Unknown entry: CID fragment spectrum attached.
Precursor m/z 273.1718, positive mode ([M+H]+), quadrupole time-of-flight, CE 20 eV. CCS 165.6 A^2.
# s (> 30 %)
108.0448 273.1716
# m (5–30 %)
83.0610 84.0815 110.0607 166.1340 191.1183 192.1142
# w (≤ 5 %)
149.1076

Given [M+H]+, one obtains M = 273.1718 - 1.0073 = 272.1645 Da.
A 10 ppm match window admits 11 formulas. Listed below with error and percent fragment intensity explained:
C12H21FN4O2 -1.2 ppm, 64%
C7H22ClFN8 +1.9 ppm, 72%
C15H20N4O +3.0 ppm, 75%
C13H25N2O2P -3.1 ppm, 63%
C12H24N4OS -9.4 ppm, 64%
Formula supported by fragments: C15H20N4O, +3.0 ppm, RDBE 8.
Proposed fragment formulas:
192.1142 C10H14N3O+, loss of C5H7N
191.1183 C11H15N2O+, loss of C4H6N2
166.1340 C9H16N3+, loss of C6H5NO
110.0607 C6H8NO+, loss of C9H13N3
108.0448 C6H6NO+, loss of C9H15N3
84.0815 C5H10N+, loss of C10H11N3O; tetrahydropyridinium (piperidine type)
83.0610 C4H7N2+, loss of C11H14N2O
For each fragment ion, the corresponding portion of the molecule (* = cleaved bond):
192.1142 *C(=O)N1CCCCC1c1ccnn1C
191.1183 *C1CCCCN1C(=O)c1c[nH]cc1C
166.1340 *N1CCCCC1c1ccnn1C
110.0607 *C(=O)c1c[nH]cc1C
Output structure c1(C(=O)N2CCCCC2c2ccnn2C)c[nH]cc1C, formula C15H20N4O.
